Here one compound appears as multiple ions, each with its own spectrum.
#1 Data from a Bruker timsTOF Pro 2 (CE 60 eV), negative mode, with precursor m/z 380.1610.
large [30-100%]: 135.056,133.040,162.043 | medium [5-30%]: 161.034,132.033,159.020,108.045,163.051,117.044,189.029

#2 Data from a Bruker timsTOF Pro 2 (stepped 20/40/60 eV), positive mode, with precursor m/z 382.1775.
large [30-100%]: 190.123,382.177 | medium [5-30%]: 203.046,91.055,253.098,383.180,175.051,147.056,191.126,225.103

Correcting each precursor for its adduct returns 381.1683 from 380.1610 as [M-H]-, 381.1702 from 382.1775 as [M+H]+.
1. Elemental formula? C21H23N3O4
2. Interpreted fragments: from the [M+H]+ precursor, 253.098 C15H13N2O2+; 203.046 C10H7N2O3+; 190.123 C12H16NO+; 175.051 C9H7N2O2+; 91.055 C7H7+
3. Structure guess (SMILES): O=C1COc2c(cccc2NC(=O)C(c2ccccc2)N2CCC(O)CC2)N1
